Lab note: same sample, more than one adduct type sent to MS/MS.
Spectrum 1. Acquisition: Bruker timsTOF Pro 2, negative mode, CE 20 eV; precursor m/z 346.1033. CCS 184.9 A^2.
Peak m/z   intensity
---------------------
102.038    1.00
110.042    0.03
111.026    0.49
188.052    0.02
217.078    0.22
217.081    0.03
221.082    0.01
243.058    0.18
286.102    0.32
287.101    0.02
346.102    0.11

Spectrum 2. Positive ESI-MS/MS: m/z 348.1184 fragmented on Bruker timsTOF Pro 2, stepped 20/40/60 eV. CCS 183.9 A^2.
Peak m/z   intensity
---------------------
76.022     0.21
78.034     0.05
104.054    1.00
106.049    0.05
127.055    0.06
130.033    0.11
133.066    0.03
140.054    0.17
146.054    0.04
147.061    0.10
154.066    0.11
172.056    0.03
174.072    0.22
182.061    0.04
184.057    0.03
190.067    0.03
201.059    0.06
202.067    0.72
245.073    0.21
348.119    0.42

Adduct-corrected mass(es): 347.1106 from 346.1033 as [M-H]-; 347.1111 from 348.1184 as [M+H]+.
FORMULA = C17H18FN3O2S
FRAGMENTS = from the [M-H]- precursor, 286.102 C15H16N3OS-, 243.058 C13H8FN2O2-, 217.078 C12H10FN2O-, 111.026 C6H4FO-, 102.038 C4H8NS-
SMILES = c1ccc(Oc2ncccc2CNC(=O)N2CCSCC2)cc1F
NAME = N-{[2-(3-fluorophenoxy)pyridin-3-yl]methyl}thiomorpholine-4-carboxamide
